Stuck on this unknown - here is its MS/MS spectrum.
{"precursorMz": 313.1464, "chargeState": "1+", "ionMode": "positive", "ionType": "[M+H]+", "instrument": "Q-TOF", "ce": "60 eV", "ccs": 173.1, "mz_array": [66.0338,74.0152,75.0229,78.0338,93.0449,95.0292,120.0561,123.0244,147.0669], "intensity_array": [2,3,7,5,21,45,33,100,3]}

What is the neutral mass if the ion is [M+H]+? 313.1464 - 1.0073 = 312.1391 Da.
35 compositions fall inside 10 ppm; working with C17H17FN4O (+1.6 ppm; RDBE 11).
Explained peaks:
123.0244 C7H4FO+, loss of C10H14N4
120.0561 C6H6N3+, loss of C11H12FNO
95.0292 C6H4F+, loss of C11H14N4O
78.0338 C5H4N+, loss of C12H14FN3O
75.0229 C6H3+, loss of C11H15FN4O
This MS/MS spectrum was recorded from CC(C)C(NC(=O)c1ccccc1F)c1nnc2ccccn12, which has the formula C17H17FN4O.
Any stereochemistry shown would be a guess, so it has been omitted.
